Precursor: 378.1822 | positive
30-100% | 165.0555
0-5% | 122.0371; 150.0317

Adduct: [M+H]+
Candidate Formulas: C12H24FN9O2S (-2.2 ppm), C22H23N3O3 (+2.6 ppm), C12H27N9OS2 (-8.2 ppm), C13H30F2N3O3PS (+9.5 ppm); 70 CHNOPSFCl formulas within 10 ppm
Formula: C22H23N3O3
Smiles: COc1ccc(C(=O)Nc2c(C)c(C3CC3)nn2-c2ccccc2)c(OC)c1
Instrument: Bruker timsTOF Pro 2
Collision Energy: 40 eV
Ccs: 193.7
